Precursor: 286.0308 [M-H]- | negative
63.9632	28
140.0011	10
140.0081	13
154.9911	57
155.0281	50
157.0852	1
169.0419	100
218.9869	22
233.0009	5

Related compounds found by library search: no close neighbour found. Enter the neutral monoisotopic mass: 287.0383. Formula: C12H14ClNO3S. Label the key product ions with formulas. 155.0281 C8H8ClO-; 140.0011 C7H5ClO-; 63.9632 O2S-. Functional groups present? sulfone; methoxy; nitrile; benzene ring; aryl chloride. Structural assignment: COc1ccc(CS(=O)(=O)CCCC#N)cc1Cl. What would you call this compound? 4-[(3-chloro-4-methoxyphenyl)methanesulfonyl]butanenitrile. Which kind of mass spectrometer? Bruker timsTOF Pro 2. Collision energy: 20/40/60 eV combined. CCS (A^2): 162.6.
